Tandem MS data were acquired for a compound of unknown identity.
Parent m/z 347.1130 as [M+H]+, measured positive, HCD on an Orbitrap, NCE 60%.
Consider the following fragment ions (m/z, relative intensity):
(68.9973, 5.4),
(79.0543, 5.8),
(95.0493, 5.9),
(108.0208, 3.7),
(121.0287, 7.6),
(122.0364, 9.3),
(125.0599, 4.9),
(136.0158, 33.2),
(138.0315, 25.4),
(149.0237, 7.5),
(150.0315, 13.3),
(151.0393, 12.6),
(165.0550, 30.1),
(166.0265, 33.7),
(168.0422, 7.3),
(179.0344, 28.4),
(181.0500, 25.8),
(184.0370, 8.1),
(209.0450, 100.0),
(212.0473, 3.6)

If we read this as [M+H]+, the neutral should be 347.1130 - 1.0073 = 346.1057 Da.
For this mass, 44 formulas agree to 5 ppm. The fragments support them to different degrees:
C11H18N6O5S -0.6 ppm, 99%
C18H18O7 +1.4 ppm, 100%
C15H19FO8 -1.9 ppm, 99%
C16H20F2O4S +2.0 ppm, 99%
C12H19N4O6P +4.3 ppm, 100%
Fragment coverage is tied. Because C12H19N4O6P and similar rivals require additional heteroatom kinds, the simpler C18H18O7 is chosen (+1.4 ppm; RDBE 10).
Annotated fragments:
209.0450 C10H9O5+, loss of C8H10O2
181.0500 C9H9O4+, loss of C9H10O3
179.0344 C9H7O4+, loss of C9H12O3
166.0265 C8H6O4+, loss of C10H13O3
165.0550 C9H9O3+, loss of C9H10O4
138.0315 C7H6O3+, loss of C11H13O4
136.0158 C7H4O3+, loss of C11H15O4
Hit: Monomethylsulochrin, C18H18O7, COC(=O)c1cc(O)cc(OC)c1C(=O)c1c(O)cc(C)cc1OC
Assign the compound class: Benzenoids > Benzene and substituted derivatives > Benzophenones
